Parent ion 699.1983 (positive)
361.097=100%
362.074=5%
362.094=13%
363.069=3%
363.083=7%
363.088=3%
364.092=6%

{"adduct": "[2M+Na]+", "formula": "C16H19ClN2O4", "rdbe": "8", "instrument": "Bruker timsTOF Pro 2", "collision_energy": "20 eV"}
